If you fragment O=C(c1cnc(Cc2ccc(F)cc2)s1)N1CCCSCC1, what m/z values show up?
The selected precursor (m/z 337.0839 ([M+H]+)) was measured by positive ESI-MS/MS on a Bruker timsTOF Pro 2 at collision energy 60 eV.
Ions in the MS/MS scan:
73.0114 = 11 / 82.0654 = 9 / 83.0301 = 6 / 86.0068 = 8 /
87.0269 = 6 / 88.0219 = 17 / 98.0065 = 91 / 101.0424 = 13 /
109.0457 = 100 / 111.0147 = 6 / 115.0458 = 15 / 116.0537 = 14
